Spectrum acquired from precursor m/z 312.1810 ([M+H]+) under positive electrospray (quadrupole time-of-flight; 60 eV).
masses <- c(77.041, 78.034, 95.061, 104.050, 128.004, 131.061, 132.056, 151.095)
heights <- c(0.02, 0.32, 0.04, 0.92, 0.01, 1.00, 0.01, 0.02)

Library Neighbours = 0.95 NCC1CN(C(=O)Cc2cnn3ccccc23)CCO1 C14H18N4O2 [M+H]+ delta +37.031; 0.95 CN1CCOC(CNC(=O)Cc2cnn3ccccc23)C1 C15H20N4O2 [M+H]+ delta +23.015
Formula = C17H21N5O
Fragments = 131.061 C8H7N2+, 104.050 C7H6N+, 95.061 C5H7N2+, 78.034 C5H4N+
Smiles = n1(CC)ccnc1C1OCCC1NCc1cnn2ccccc12
Name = (2S,3S)-2-(1-ethyl-1H-imidazol-2-yl)-N-({pyrazolo[1,5-a]pyridin-3-yl}methyl)oxolan-3-amine
